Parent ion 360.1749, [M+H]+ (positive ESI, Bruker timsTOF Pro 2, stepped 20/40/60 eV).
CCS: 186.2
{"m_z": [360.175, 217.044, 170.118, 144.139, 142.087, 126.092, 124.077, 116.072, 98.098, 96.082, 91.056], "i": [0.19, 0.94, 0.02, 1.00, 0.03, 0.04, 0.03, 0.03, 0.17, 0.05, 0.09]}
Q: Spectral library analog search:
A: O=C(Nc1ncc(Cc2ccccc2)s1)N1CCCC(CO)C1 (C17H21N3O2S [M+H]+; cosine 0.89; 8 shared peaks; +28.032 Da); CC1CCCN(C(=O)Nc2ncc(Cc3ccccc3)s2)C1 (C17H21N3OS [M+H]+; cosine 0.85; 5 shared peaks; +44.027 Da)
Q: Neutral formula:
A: C19H25N3O2S
Q: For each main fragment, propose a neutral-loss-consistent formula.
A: 217.044 C11H9N2OS+, 144.139 C8H18NO+, 98.098 C6H12N+
Q: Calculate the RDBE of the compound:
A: 9
Q: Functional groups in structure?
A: urea; benzene ring; piperidine; thiazole
Q: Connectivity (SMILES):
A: CCOCC1CCCN(C(=O)Nc2ncc(Cc3ccccc3)s2)C1
